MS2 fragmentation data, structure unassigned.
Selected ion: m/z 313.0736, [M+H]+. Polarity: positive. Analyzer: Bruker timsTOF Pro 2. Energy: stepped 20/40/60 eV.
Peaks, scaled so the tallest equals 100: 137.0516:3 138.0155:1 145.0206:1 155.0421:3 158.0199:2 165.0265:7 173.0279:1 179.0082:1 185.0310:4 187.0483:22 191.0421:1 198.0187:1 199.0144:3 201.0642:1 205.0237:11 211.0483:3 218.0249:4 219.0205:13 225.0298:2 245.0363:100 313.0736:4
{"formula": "C13H11F3N4S", "smiles": "Cc1cc(C(F)(F)F)c(C#N)c(SCCn2cccn2)n1"}
